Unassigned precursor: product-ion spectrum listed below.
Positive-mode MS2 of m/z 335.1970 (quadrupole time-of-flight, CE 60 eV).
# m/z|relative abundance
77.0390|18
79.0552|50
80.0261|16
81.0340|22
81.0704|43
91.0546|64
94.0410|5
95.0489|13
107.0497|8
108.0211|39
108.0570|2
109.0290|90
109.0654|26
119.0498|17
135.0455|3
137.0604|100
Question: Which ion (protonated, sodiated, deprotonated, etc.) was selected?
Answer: [M+H]+
Question: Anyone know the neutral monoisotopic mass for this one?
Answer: 334.1893
Question: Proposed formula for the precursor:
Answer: C18H27N2O4+
Question: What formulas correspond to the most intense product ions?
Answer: 137.0604 C8H9O2+, 109.0290 C6H5O2+, 91.0546 C7H7+, 81.0704 C6H9+, 79.0552 C6H7+
Question: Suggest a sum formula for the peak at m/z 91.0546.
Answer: C7H7+
Question: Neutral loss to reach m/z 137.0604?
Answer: C10H18N2O2
Question: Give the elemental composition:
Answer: C18H26N2O4
Question: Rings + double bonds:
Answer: 7
Question: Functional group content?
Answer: amide, piperidine, furan
Question: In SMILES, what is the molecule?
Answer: CCCc1occc1C(=O)N1CCC(C2OCCC2C(N)=O)CC1
Question: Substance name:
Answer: (2R,3S)-2-[1-(2-propylfuran-3-carbonyl)piperidin-4-yl]oxolane-3-carboxamide
